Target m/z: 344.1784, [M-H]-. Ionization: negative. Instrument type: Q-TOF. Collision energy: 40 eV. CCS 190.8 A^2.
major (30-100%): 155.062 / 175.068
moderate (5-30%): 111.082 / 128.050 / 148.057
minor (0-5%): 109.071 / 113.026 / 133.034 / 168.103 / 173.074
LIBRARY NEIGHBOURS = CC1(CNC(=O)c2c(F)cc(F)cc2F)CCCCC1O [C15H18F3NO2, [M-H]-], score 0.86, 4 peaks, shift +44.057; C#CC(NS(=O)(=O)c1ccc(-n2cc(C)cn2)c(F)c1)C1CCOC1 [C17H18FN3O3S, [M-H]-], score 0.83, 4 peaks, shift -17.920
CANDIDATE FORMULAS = C10H27N5O8 (-0.8 ppm), C10H26F2N7O2P (+0.9 ppm), C19H24FN3O2 (+1.2 ppm), C9H22F3N9O2 (+2.4 ppm); 37 CHNOPSFCl formulas within 10 ppm
FORMULA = C19H24FN3O2
GROUPS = amide; alcohol; benzene ring; pyrazole; aryl fluoride
SMILES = Cn1cc(-c2ccc(F)c(C(=O)NCC3(C)CCCCC3O)c2)cn1
